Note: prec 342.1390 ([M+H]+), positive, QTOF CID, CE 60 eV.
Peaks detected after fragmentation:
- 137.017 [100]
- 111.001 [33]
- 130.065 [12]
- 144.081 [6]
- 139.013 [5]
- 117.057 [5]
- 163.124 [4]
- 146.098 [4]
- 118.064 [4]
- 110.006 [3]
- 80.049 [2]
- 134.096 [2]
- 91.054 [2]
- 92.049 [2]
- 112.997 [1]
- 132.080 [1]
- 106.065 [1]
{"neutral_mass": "341.1310", "formula": "C17H19N5OS", "smiles": "O=C(NCc1cn2ccsc2n1)N1CCC(c2ccncc2)CC1", "name": "N-({imidazo[2,1-b][1,3]thiazol-6-yl}methyl)-4-(pyridin-4-yl)piperidine-1-carboxamide"}
